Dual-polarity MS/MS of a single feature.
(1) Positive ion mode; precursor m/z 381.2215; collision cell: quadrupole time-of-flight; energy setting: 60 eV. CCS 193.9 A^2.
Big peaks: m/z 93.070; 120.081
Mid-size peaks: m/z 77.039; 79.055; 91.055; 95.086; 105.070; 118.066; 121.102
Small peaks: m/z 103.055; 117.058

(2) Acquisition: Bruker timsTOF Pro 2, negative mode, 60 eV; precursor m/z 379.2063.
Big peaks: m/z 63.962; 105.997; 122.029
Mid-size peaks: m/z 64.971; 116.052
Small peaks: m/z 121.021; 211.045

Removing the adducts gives 380.2142 from 381.2215 as [M+H]+, 380.2136 from 379.2063 as [M-H]-.
- Deduce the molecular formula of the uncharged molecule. C20H32N2O3S
- MS2 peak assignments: from the [M+H]+ precursor, 120.081 C8H10N+, 118.066 C8H8N+, 93.070 C7H9+, 91.055 C7H7+, 79.055 C6H7+
- Proposed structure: CC(C)NS(=O)(=O)Cc1ccccc1CNC(=O)CCC1CCCCC1
- Record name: 3-cyclohexyl-N-[(2-{[(propan-2-yl)sulfamoyl]methyl}phenyl)methyl]propanamide
